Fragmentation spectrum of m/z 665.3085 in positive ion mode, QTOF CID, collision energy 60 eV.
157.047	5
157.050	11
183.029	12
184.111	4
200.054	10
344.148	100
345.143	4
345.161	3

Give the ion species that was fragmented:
[2M+Na]+
Predicted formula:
C18H19N5O
What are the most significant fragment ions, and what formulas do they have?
344.148 C18H19N5NaO+; 200.054 C7H7N5NaO+; 184.111 C11H15NNa+; 183.029 C7H4N4NaO+
RDBE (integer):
12
Structural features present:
urea; benzene ring; pyridine
Molecular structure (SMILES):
CC1(C)C(NC(=O)Nc2nc3ccccn3n2)C1c1ccccc1
